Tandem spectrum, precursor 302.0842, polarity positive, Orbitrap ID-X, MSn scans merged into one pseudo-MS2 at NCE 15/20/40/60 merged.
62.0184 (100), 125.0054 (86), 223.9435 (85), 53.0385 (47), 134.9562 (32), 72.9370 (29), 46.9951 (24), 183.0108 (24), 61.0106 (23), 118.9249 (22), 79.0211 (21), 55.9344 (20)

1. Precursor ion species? [M+H]+
2. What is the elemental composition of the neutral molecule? C16H15NO3S
3. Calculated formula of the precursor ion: C16H16NO3S+
